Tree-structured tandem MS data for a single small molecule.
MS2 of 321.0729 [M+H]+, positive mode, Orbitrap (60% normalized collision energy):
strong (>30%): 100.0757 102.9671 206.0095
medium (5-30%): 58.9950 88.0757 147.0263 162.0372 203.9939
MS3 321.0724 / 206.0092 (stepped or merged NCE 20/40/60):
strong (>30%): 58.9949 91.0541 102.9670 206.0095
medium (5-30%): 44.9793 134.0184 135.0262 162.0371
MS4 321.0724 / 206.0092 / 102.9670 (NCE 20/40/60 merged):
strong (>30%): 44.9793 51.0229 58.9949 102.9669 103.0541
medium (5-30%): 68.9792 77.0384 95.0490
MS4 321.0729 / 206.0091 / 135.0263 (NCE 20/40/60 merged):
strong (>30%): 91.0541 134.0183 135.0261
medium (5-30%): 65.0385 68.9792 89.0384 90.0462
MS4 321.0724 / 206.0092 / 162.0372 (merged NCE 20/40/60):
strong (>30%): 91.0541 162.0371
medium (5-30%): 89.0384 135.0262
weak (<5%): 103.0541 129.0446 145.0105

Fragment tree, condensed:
C15H17N2O2S2+, minus C5H9NO2 gives C10H8NS2+, minus CS gives C9H8NS+
{"formula": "C15H16N2O2S2", "smiles": "c1(-c2ccccc2)csc(SCC(=O)N2CCOCC2)n1", "name": "2-(4-morpholinyl)-2-oxoethyl 4-phenyl-1,3-thiazol-2-yl sulfide"}
